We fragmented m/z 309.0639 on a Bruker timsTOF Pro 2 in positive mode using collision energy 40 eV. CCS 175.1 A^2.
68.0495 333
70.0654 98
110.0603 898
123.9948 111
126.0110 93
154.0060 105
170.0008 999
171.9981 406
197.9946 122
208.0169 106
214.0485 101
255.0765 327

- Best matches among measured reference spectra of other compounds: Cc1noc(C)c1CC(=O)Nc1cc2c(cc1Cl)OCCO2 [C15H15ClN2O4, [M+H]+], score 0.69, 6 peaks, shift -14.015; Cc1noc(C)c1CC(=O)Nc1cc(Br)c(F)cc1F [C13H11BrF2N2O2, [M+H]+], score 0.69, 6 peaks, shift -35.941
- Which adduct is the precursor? [M+H]+
- Which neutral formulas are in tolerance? C14H13ClN2O4 (+0.8 ppm), C12H15ClF2N2OS (+1.5 ppm), C9H14Cl2N6O2 (+3.6 ppm), C8H15ClF2N2O6 (-6.6 ppm); 76 CHNOPSFCl formulas within 10 ppm
- What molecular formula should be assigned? C14H13ClN2O4
- What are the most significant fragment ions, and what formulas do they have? 170.0008 C7H5ClNO2+, 110.0603 C6H8NO+, 68.0495 C4H6N+
- Substructures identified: carboxylic acid, amide, benzene ring, aryl chloride
- Propose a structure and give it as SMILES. Cc1noc(C)c1CC(=O)Nc1cc(C(=O)O)ccc1Cl
